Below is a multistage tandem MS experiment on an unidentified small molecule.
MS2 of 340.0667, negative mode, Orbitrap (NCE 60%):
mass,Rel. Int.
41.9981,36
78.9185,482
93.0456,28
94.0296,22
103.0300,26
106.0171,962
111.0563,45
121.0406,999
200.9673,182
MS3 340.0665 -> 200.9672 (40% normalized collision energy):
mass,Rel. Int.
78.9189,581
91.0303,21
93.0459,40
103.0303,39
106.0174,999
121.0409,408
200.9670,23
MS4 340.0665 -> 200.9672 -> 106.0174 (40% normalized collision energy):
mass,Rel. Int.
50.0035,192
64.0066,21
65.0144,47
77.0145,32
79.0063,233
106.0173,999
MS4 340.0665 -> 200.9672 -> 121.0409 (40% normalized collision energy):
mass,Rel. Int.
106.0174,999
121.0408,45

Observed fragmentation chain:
C14H19BrN3O2- -(C8H13NO)-> C6H6BrN2O- -(BrH)-> C6H5N2O-
Ion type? [M-H]-
Identify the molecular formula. C14H20BrN3O2
Write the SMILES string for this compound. C(NC(=O)Nc1cc(=O)n(C)cc1Br)C1(C(C)C)CC1
